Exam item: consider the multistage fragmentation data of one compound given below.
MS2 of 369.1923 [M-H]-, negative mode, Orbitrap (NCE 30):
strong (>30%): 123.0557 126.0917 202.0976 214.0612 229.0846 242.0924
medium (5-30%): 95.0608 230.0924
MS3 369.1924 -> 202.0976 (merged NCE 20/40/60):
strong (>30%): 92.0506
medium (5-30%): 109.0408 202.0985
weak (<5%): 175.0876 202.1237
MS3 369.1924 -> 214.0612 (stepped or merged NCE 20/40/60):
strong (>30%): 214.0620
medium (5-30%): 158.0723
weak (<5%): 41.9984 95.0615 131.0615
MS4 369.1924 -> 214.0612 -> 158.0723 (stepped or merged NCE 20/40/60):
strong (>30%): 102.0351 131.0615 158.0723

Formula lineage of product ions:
C20H25N4O3- -(C9H13NO2)-> C11H12N3O-
C20H25N4O3- -(C9H17NO)-> C11H8N3O2- -(C2O2)-> C9H8N3-
1. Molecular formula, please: C20H26N4O3
2. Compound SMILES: Cc1c(NC(=O)CNC(=O)C2CCCCC2)c(=O)n(-c2ccccc2)n1C
